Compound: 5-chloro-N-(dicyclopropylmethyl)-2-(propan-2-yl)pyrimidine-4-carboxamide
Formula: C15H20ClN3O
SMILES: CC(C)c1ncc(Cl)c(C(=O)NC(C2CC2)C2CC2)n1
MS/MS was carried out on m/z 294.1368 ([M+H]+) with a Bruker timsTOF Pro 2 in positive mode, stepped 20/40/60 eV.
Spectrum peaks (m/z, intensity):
high, > 30 %: 95.086 [C7H11+] 110.097 [C7H12N+] 157.053 [C7H10ClN2+] 200.059 [C8H11ClN3O+] 294.137 [C15H21ClN3O+]
mid, 5–30 %: 67.055 [C5H7+] 87.995 141.022 [C6H6ClN2+] 142.029 156.045
CCS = 174.7
